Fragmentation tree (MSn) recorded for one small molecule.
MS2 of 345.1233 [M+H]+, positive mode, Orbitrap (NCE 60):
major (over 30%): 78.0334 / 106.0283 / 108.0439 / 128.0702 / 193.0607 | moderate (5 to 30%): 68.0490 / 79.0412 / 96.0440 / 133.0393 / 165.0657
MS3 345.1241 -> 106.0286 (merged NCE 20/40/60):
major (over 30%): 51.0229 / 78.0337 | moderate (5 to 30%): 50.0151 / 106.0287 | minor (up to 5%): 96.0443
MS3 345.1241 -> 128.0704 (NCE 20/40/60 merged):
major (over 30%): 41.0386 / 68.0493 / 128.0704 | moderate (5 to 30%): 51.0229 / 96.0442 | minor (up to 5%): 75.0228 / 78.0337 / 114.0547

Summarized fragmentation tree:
C18H18FN2O4+ -(C12H14FNO3)-> C6H4NO+
C18H18FN2O4+ -(C12H8FNO2)-> C6H10NO2+
1. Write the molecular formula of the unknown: C18H17FN2O4
2. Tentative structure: O=C(c1cccnc1)N1CC(Oc2ccccc2F)CC1C(=O)OC
